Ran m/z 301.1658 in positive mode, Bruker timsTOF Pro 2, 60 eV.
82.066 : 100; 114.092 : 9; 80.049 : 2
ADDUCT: [M+H]+
CANDIDATE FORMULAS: C16H20N4O2 (-0.3 ppm), C16H28OS2 (+1.2 ppm), C11H23F3N4S (-3.4 ppm), C9H25N4O5P (+7.6 ppm), C12H16N10 (+8.6 ppm); 27 CHNOPSFCl formulas within 10 ppm
FORMULA: C16H20N4O2
RDBE: 9
SMILES: COC1CC(C(=O)Nc2cnn(-c3ccccc3)c2)N(C)C1
